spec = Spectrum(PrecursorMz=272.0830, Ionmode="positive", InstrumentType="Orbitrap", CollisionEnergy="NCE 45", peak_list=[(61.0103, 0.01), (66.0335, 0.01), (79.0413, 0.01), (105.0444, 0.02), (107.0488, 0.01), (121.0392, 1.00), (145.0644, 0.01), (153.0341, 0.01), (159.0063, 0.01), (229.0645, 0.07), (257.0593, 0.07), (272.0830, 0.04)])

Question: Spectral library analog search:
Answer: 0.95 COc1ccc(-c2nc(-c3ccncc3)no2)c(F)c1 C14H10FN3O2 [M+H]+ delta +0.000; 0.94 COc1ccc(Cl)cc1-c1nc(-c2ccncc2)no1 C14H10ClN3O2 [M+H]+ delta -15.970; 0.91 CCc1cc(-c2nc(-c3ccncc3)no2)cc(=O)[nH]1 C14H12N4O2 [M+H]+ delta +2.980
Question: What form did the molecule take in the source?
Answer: [M+H]+
Question: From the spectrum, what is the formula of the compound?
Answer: C14H10FN3O2
Question: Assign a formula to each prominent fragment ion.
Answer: 257.0593 C13H8FN3O2+
Question: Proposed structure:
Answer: COc1cccc(-c2nc(-c3ccncc3)no2)c1F
